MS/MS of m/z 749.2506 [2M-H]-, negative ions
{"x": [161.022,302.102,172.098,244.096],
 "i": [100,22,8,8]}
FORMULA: C17H20F3NO5
SMILES: O=C(O)CCN(C(=O)COc1cccc(C(F)(F)F)c1)C1CCOCC1
NAME: 3-[N-(oxan-4-yl)-2-[3-(trifluoromethyl)phenoxy]acetamido]propanoic acid
INSTRUMENT: Bruker timsTOF Pro 2
COLLISION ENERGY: 60 eV
CCS: 264.2
